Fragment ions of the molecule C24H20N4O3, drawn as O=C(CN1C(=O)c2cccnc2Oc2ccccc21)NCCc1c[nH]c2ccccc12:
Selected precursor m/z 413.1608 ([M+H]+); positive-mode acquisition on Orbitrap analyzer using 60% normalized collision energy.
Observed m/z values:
{"peakList": [[144.081, 3, "C10H10N+"], [197.047, 9], [197.071, 5, "C12H9N2O+"], [198.055, 7, "C12H8NO2+"], [225.066, 100, "C13H9N2O2+"]]}
